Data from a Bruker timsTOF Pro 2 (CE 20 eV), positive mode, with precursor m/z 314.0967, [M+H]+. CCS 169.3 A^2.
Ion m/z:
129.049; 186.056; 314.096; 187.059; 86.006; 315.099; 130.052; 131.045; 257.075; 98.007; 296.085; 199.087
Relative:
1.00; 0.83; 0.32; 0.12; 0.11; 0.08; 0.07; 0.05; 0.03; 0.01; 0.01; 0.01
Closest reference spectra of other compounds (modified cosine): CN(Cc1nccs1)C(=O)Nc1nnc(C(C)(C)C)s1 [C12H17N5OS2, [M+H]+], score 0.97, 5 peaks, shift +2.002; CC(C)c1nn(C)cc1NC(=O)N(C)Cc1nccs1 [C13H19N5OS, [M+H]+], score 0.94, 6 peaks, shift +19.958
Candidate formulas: C16H15N3O2S (+3.0 ppm), C13H13F2N3O4 (+6.4 ppm), C11H15F4N3OS (+7.1 ppm); 52 CHNOPSFCl formulas within 10 ppm
Formula: C16H15N3O2S
Parent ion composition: C16H16N3O2S+
Assign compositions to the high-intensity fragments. 186.056 C11H8NO2+; 129.049 C5H9N2S+; 86.006 C3H4NS+
Which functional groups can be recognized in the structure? amide, benzene ring, pyridine, thiazole
Propose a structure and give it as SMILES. c1(C(=O)N(C)Cc2nccs2)cnc2c(C)cccc2c1O
Name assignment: 4-hydroxy-N,8-dimethyl-N-[(1,3-thiazol-2-yl)methyl]quinoline-3-carboxamide
